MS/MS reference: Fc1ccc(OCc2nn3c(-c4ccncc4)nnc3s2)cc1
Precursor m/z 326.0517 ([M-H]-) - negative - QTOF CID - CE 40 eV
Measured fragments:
mass       Height     Ion
81.976     100
82.985     8
111.025    25         C6H4FO-
117.046    12
117.050    3
145.052    3
148.009    4
160.010    57
177.021    2
177.024    2
177.027    4
186.012    7
188.016    47
214.018    18         C9H4N5S-
215.027    29
